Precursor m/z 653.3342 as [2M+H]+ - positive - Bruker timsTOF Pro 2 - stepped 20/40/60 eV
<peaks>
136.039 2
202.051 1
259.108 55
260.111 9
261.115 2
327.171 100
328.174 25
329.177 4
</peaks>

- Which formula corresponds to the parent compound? C19H22N2O3
- The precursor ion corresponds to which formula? C38H45N4O6+
- What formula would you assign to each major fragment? 327.171 C19H23N2O3+; 259.108 C14H15N2O3+
- Unsaturation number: 10
- What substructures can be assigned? amide, benzene ring, pyridine
- Annotation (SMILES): O=c1cc(C(=O)Nc2cccc(OC3CCCC3)c2C)ccn1C
- Best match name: N-[3-(cyclopentyloxy)-2-methylphenyl]-1-methyl-2-oxo-1,2-dihydropyridine-4-carboxamide
